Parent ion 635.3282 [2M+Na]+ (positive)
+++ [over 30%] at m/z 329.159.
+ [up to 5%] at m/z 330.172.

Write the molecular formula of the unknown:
C15H22N4O3
Instrument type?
Bruker timsTOF Pro 2
CE:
60 eV
Collision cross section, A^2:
243.8
